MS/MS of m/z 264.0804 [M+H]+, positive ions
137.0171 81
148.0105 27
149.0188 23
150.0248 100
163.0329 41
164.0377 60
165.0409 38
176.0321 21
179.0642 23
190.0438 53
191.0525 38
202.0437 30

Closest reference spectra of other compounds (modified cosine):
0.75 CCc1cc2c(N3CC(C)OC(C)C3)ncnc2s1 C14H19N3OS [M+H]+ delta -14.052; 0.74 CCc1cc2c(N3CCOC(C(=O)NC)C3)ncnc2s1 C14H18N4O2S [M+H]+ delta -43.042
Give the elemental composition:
C12H13N3O2S
Anyone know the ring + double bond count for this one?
8
In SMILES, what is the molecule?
CCc1cc2c(NC3CCOC3=O)ncnc2s1
Instrument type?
Bruker timsTOF Pro 2
Collision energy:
60 eV
CCS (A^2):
161.1
